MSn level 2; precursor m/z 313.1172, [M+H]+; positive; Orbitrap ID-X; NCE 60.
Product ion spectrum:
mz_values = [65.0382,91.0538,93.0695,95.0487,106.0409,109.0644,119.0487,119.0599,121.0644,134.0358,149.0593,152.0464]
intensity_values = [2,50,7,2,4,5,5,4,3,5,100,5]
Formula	C17H16N2O4
Smiles	COc1c(C)cccc1C(=O)Nc1ccc2c(c1)NC(=O)CO2
